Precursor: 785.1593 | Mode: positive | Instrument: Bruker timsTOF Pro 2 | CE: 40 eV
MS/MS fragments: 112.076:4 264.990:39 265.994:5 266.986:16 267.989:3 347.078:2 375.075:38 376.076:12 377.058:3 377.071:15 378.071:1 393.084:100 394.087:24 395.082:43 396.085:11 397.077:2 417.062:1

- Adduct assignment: [2M+H]+
- Assigned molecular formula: C19H18ClFN2O2S
- Note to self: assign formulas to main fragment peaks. 112.076 C6H10NO+
- Which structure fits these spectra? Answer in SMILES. c1(Cl)ccc(Sc2cccc(F)c2C(=O)NC2C(=O)NCCC2C)cc1
